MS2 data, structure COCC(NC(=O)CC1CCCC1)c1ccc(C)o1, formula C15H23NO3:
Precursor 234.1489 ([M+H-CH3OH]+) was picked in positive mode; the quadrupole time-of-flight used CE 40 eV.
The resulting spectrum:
S [above 30% of base peak] | 96.0810, 106.0655, 124.0757
M [5-30%] | 77.0402, 79.0551, 80.0495, 81.0573, 81.0700, 82.0648, 83.0500, 83.0857
W [below 5%] | 111.0823
CCS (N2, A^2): 154.6
